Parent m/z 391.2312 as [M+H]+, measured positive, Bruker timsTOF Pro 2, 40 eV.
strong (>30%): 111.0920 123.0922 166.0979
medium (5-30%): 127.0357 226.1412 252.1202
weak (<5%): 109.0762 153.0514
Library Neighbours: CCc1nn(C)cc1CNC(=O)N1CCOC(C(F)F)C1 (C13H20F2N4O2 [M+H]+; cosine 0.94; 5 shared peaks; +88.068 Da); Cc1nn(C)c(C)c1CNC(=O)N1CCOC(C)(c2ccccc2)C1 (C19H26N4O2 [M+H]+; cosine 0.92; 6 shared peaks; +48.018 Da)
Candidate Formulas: C23H32ClFN2 (+0.3 ppm), C21H28F2N4O (+2.1 ppm), C24H27FN4 (+5.0 ppm); 53 CHNOPSFCl formulas within 10 ppm
Formula: C21H28F2N4O
Fragments: 166.0979 C8H12N3O+; 123.0922 C7H11N2+; 111.0920 C6H11N2+
Smiles: Cc1nn(C)c(C)c1CNC(=O)N1CCC(CCc2ccc(F)cc2F)CC1
